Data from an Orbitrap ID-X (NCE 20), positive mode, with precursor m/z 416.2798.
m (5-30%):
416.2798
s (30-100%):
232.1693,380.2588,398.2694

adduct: [M+H]+
neutral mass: 415.2723
formula: C25H37NO4
smiles: OCc1cc(C(O)CNCCCCCCOCCCCc2ccccc2)ccc1O
name: salmeterol
